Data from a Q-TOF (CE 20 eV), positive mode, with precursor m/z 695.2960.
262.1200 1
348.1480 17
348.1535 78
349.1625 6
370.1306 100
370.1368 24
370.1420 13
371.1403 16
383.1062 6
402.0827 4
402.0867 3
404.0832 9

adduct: [2M+H]+
formula: C18H19F2N3O2
